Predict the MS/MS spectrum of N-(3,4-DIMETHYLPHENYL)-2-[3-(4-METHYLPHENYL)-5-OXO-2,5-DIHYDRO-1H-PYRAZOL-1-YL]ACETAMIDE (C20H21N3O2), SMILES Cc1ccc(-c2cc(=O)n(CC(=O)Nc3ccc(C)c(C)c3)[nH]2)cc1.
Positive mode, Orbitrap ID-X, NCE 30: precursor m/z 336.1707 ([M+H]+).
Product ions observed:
MINOR (<5%) | 159.0916 [C10H11N2+] 160.0757 [C10H10NO+]
INTERMEDIATE (5-30%) | 122.0964 [C8H12N+] 215.0818 [C12H11N2O2+]
DOMINANT (>30%) | 187.0867 [C11H11N2O+]
